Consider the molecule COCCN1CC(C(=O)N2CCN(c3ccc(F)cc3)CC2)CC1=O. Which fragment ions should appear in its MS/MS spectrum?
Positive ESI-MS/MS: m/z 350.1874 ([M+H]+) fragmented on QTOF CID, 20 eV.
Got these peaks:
strong (>30%): 318.162 350.188
medium (5-30%): 88.076 263.119
weak (<5%): 181.114
Ion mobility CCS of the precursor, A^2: 187.4
